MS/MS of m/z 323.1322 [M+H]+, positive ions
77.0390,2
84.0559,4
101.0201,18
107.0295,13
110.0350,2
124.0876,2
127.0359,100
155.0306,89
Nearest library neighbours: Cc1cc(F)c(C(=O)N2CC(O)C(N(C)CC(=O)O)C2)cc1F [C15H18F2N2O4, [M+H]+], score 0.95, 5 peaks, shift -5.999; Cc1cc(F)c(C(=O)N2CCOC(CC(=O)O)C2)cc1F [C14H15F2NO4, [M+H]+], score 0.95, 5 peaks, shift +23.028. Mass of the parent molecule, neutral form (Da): 322.1241. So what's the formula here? C15H16F2N4O2. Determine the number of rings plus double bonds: 9. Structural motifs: amide, benzene ring, aryl fluoride. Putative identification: 2,4-difluoro-5-methyl-N-[(2R,3S)-2-(3-methyl-1H-1,2,4-triazol-5-yl)oxolan-3-yl]benzamide. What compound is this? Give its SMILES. O=C(NC1CCOC1c1nc(C)n[nH]1)c1cc(C)c(F)cc1F. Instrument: Bruker timsTOF Pro 2. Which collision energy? 60 eV. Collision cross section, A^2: 169.4.
